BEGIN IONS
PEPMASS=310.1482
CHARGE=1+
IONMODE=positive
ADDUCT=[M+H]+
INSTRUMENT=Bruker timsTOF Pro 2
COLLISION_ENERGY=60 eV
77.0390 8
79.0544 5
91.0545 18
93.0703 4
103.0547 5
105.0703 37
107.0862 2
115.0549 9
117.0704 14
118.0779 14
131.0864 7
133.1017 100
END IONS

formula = C16H23NO3S
smiles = Cc1cc(C)c(CC(=O)NC2CCS(=O)(=O)C2C)c(C)c1
